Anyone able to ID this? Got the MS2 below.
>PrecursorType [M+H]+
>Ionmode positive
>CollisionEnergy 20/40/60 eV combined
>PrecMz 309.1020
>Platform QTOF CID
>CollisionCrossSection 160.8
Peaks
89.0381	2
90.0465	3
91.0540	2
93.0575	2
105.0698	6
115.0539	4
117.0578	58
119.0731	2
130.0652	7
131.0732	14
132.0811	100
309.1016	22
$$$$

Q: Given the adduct [M+H]+, what is the neutral mass? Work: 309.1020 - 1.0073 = 308.0947 Da.
formula_candidates=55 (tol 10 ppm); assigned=C13H16N4O3S; error=+1.3 ppm; rdbe=8
Annotated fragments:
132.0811 C9H10N+, loss of C4H7N3O3S
131.0732 C9H9N+, loss of C4H8N3O3S
130.0652 C9H8N+, loss of C4H9N3O3S
117.0578 C8H7N+, loss of C5H10N3O3S
105.0698 C8H9+, loss of C5H8N4O3S
So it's Cc1onc(N)c1S(=O)(=O)NCc1ccc2c(c1)CNC2, which fits C13H16N4O3S.
